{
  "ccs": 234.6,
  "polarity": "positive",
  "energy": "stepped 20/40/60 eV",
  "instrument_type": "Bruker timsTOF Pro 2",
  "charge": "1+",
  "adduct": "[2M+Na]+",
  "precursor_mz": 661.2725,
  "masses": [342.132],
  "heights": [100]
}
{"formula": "C17H21NO5", "precursor_ion": "C34H42N2NaO10+", "fragments": "342.132 C17H21NNaO5+", "rdbe": "8"}
